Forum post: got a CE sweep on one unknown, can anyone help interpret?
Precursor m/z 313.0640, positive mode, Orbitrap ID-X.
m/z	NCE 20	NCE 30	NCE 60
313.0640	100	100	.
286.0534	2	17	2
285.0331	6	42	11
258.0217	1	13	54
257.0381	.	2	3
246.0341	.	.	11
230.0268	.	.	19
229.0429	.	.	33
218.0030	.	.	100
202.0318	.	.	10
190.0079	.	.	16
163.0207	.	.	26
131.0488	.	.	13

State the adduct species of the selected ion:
[M+H]+
Exercise: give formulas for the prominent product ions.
286.0534 C15H12NO3S+, 285.0331 C14H9N2O3S+, 258.0217 C13H8NO3S+, 230.0268 C12H8NO2S+, 202.0318 C11H8NOS+, 131.0488 C9H7O+
What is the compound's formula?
C16H12N2O3S
Top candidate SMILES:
CCOc1ccc2cc(-c3csc(CC#N)n3)c(=O)oc2c1
